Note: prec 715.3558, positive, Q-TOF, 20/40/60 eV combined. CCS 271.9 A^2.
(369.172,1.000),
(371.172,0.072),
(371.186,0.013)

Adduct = [2M+Na]+
Formula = C18H26N4OS
Fragments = 369.172 C18H26N4NaOS+
